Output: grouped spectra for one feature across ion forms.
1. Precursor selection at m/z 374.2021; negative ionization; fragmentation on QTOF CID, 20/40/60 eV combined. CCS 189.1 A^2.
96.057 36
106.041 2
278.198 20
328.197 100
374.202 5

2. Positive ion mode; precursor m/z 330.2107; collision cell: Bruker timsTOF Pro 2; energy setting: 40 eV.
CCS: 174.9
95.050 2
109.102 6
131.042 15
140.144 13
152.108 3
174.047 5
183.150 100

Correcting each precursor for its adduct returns 329.2039 from 374.2021 as [M+HCOO]-; 329.2034 from 330.2107 as [M+H]+.
Formula	C15H25F2N5O
Fragments	from the [M+HCOO]- precursor, 328.197 C15H24F2N5O-; 278.198 C14H24N5O-; 96.057 C4H6N3-
Smiles	CN1CCCC(C)(C)C1CNC(=O)NCc1nccn1C(F)F
